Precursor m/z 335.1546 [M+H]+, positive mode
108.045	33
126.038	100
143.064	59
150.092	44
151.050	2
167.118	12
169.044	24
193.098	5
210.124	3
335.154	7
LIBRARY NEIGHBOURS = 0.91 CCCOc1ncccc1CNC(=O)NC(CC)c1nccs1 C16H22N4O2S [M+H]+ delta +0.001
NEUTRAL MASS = 334.1463
CANDIDATE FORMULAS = C11H25F3N4S2 (+0.1 ppm), C10H21F3N4O5 (+2.8 ppm), C16H22N4O2S (+2.9 ppm), C18H20F2N2O2 (-5.9 ppm); 52 CHNOPSFCl formulas within 10 ppm
FORMULA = C16H22N4O2S
GROUPS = urea; pyridine; thiazole
SMILES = CCCOc1ccc(CNC(=O)NC(C)c2nc(C)cs2)cn1
INSTRUMENT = Bruker timsTOF Pro 2
COLLISION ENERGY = 20 eV
CCS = 184.4
